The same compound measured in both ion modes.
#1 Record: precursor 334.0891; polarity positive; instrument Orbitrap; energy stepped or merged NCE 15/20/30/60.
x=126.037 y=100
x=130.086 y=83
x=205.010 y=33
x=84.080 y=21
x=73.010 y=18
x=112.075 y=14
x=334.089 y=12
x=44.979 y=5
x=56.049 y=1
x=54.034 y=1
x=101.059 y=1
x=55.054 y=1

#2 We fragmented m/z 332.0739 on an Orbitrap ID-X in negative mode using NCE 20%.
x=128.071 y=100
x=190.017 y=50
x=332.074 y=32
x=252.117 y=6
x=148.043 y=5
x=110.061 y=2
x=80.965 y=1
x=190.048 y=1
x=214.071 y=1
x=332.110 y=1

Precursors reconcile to 333.0818 from 334.0891 as [M+H]+; 333.0812 from 332.0739 as [M-H]-.
Formula: C12H19N3O4S2
Fragments: from the [M+H]+ precursor, 205.010 C6H9N2O2S2+, 130.086 C6H12NO2+, 126.037 C6H8NS+, 112.075 C6H10NO+, 84.080 C5H10N+
Smiles: Cc1csc(C(C)NS(=O)(=O)N2CCCC(C(=O)O)C2)n1
